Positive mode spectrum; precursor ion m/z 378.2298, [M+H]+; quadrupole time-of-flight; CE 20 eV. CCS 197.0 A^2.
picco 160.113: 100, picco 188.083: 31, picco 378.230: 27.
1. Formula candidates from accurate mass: C20H32N3O2P (-1.8 ppm), C22H27N5O (+2.6 ppm), C14H31N7O3S (+4.3 ppm), C17H27F4N5 (+6.0 ppm), C13H30F3N5O4 (-6.5 ppm); 31 CHNOPSFCl formulas within 10 ppm
2. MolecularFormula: C22H27N5O
3. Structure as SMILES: Cc1nc2c(cc1C(=O)N(C)Cc1ccccc1N1CCCC1)c(C)nn2C
